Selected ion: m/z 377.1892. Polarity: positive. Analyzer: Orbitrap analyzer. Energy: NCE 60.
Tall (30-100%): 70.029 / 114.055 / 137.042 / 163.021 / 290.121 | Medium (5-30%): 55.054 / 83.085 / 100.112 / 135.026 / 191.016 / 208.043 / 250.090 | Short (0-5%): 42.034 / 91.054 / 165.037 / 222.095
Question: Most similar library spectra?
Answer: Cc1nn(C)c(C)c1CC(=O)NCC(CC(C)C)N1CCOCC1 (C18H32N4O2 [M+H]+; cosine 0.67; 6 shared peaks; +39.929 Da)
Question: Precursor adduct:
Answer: [M+H]+
Question: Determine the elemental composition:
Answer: C20H28N2O3S
Question: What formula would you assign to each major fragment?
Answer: 290.121 C16H20NO2S+, 163.021 C9H7OS+, 137.042 C8H9S+, 114.055 C5H8NO2+, 70.029 C3H4NO+
Question: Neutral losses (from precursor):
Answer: C4H9NO (morpholine) to 290.121
Question: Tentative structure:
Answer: O=C(NC1CCCCC1)C1CCc2sc(C(=O)N3CCOCC3)cc2C1
Question: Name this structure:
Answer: N-CYCLOHEXYL-2-(MORPHOLINE-4-CARBONYL)-4,5,6,7-TETRAHYDRO-1-BENZOTHIOPHENE-5-CARBOXAMIDE
